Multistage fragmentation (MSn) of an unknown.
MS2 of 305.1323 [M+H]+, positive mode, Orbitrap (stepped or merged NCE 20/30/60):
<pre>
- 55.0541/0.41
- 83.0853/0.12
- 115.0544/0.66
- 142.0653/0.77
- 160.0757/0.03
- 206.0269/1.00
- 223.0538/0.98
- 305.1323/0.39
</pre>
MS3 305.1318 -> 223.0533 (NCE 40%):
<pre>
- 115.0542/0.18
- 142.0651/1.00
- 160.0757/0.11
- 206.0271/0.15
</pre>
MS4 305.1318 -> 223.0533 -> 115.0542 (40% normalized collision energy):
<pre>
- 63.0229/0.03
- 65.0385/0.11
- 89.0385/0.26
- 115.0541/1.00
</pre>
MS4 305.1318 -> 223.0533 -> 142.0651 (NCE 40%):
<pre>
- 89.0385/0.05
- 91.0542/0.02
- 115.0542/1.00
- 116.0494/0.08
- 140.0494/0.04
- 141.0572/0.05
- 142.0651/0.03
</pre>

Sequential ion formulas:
C16H21N2O2S+ -(C6H10)-> C10H11N2O2S+ -(H3NO2S)-> C10H8N+
Question: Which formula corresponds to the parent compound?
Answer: C16H20N2O2S
Question: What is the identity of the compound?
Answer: N-(1-cyclobutylethyl)-2-methylquinoline-8-sulfonamide
Question: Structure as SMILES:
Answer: Cc1ccc2cccc(S(=O)(=O)NC(C)C3CCC3)c2n1
